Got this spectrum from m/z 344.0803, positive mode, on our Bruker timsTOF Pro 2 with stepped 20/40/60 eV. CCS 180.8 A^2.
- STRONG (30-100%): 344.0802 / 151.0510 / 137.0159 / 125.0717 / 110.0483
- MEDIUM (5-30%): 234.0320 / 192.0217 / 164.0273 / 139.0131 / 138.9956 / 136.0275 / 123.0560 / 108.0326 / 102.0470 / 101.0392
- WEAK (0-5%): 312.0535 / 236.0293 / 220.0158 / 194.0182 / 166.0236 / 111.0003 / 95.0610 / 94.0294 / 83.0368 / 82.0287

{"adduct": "[M+H]+", "neutral_mass": "343.0724", "formula": "C17H14ClN3O3", "rdbe": "12", "smiles": "COc1ccncc1NC(=O)Cc1coc(-c2ccc(Cl)cc2)n1"}
